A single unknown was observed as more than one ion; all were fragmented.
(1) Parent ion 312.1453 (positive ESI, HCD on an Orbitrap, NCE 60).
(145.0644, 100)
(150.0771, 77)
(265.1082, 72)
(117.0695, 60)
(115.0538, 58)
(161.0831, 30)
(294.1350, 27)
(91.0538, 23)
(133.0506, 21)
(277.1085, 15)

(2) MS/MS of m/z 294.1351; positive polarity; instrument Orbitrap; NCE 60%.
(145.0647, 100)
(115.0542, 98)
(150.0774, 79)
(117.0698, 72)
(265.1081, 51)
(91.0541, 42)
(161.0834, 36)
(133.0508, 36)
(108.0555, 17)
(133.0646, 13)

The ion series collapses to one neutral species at 311.1380 from 312.1453 as [M+H]+; 311.1384 from 294.1351 as [M+H-H2O]+.
formula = C16H17N5O2
fragments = from the [M+H]+ precursor, 265.1082 C15H13N4O+, 150.0771 C6H8N5+, 145.0644 C10H9O+, 117.0695 C9H9+, 115.0538 C9H7+
smiles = Cn1cnc2c(NCC(O)c3ccc4c(c3)CCO4)ncnc21
